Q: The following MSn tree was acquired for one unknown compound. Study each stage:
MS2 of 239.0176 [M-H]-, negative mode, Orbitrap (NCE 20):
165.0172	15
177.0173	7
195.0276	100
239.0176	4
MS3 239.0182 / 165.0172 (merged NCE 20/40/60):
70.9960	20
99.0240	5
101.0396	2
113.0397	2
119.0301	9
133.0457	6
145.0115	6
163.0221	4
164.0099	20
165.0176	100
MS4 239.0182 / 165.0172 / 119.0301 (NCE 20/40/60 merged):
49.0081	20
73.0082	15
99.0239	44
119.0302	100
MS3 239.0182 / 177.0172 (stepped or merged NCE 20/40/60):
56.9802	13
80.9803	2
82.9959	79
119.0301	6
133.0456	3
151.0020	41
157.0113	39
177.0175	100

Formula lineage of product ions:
C11H8FO3S-, minus C2H2O3 gives C9H6FS-, minus CH2S gives C8H4F-
C11H8FO3S-, minus CH2O3 gives C10H6FS-
Which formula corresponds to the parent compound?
C11H9FO3S
Exam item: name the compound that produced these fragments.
4-fluoro-3-(methoxymethyl)-1-benzothiophene-2-carboxylic acid
Assigned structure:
COCc1c(C(=O)O)sc2cccc(F)c12
